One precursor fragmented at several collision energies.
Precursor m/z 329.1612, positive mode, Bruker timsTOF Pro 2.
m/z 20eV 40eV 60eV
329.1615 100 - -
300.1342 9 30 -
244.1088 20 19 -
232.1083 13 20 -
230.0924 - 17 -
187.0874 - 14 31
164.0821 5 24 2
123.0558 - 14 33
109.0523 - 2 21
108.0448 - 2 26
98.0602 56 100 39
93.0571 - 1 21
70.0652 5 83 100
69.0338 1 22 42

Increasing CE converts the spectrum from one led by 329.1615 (C17H21N4O3+) to one led by 70.0652 (C4H8N+).
{"adduct": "[M+H]+", "fragments": "300.1342 C16H18N3O3+, 244.1088 C13H14N3O2+, 232.1083 C12H14N3O2+, 230.0924 C12H12N3O2+, 187.0874 C11H11N2O+, 164.0821 C8H10N3O+, 123.0558 C6H7N2O+, 108.0448 C6H6NO+", "formula": "C17H20N4O3", "smiles": "O=C(Nc1ccc(OCc2noc(C3CC3)n2)cc1)C1CCNC1"}
